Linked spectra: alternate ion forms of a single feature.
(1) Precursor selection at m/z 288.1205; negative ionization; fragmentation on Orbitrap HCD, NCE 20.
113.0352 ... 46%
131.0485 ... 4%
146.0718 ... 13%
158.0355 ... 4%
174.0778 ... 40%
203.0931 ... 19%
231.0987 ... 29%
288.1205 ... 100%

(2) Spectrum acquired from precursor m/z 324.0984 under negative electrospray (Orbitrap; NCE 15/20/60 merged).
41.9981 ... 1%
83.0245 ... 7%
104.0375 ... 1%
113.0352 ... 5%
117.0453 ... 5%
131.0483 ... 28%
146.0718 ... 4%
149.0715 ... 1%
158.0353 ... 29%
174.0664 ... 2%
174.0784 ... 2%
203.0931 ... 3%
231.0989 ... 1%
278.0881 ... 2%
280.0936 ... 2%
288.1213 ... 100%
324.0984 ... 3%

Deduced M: 289.1278 from 288.1205 as [M-H]-; 289.1290 from 324.0984 as [M+Cl]-.
1. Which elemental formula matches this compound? C12H15N7O2
2. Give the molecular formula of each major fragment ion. from the [M+Cl]- precursor, 288.1213 C12H14N7O2-, 117.0453 C7H5N2-, 113.0352 C4H5N2O2-, 83.0245 C3H3N2O-
3. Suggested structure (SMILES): Cn1nnnc1-c1cccc(NC(=O)CNC(=O)CN)c1
